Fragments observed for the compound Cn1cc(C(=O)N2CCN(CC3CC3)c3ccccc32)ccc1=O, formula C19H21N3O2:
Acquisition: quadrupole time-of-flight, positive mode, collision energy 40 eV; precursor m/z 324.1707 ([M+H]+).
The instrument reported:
[
95.0132:7.0%
108.0447:6.8% (C6H6NO+)
109.0523:15.3% (C6H7NO+)
110.0599:6.1% (C6H8NO+)
131.0607:9.8% (C8H7N2+)
132.0682:17.0% (C8H8N2+)
133.0764:24.0% (C8H9N2+)
136.0399:100.0% (C7H6NO2+)
138.0554:43.9% (C7H8NO2+)
188.1306:5.6% (C12H16N2+)
252.1139:5.6% (C15H14N3O+)
254.0929:7.1% (C14H12N3O2+)
268.1087:25.2% (C15H14N3O2+)
270.1225:6.0% (C15H16N3O2+)
294.1246:6.5% (C17H16N3O2+)
324.1693:8.2% (C19H22N3O2+)
]
